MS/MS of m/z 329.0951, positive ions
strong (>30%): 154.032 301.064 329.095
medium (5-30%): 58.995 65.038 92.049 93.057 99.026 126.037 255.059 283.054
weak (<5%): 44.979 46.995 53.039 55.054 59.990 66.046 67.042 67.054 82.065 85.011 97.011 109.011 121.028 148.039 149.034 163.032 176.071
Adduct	[M+H]+
Formula	C17H16N2O3S
Precursor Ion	C17H17N2O3S+
Fragments	301.064 C15H13N2O3S+, 283.054 C15H11N2O2S+, 255.059 C14H11N2OS+, 163.032 C8H7N2S+, 65.038 C5H5+
Groups	ester, benzene ring, thiophene, pyrimidine
Smiles	CCOC(=O)c1cccc(Oc2ncnc3sc(C)c(C)c23)c1
Name	ethyl 3-[(5,6-dimethylthieno[2,3-d]pyrimidin-4-yl)oxy]benzoate
Instrument	Orbitrap ID-X, MSn scans merged into one pseudo-MS2
Collision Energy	NCE 20/40/45/60 merged
